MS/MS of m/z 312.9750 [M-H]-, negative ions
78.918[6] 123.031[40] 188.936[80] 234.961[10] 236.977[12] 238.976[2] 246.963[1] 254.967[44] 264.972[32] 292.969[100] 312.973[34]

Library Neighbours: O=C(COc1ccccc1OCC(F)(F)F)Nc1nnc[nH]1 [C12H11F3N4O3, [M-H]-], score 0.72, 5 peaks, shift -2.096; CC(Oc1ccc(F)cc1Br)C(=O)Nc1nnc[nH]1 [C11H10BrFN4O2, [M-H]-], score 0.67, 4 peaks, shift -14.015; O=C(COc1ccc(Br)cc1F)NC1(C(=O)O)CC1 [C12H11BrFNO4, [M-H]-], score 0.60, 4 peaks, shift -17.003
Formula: C10H8BrFN4O2
Fragments: 292.969 C10H6BrN4O2-, 264.972 C9H6BrN4O-, 188.936 C6H3BrFO-, 123.031 C4H3N4O-, 78.918 Br-
Rdbe: 8
Smiles: O=C(COc1ccc(Br)cc1F)Nc1nnc[nH]1
Name: 2-(4-bromo-2-fluorophenoxy)-N-(4H-1,2,4-triazol-3-yl)acetamide
Instrument: Bruker timsTOF Pro 2
Collision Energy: 20 eV
Ccs: 158.7
